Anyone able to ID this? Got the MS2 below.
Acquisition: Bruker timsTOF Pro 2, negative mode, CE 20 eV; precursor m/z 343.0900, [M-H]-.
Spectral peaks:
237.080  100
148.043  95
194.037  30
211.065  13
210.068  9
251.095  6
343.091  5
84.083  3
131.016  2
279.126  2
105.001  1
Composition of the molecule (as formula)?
C15H21ClN2O3S
Compound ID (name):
N-[3-(3-chlorophenyl)propyl]-3-methyl-1,1-dioxo-1lambda6-thiomorpholine-4-carboxamide
What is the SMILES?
c1cc(Cl)cc(CCCNC(=O)N2CCS(=O)(=O)CC2C)c1
